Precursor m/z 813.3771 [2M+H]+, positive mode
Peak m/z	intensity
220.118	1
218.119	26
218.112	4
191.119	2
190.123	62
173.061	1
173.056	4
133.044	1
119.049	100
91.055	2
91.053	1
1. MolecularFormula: C22H25F3N2O2
2. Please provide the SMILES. Cc1ccccc1C(=O)NC(C(=O)NC(C)c1cccc(C(F)(F)F)c1)C(C)C
3. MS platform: Bruker timsTOF Pro 2
4. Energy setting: 60 eV
5. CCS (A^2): 266.9
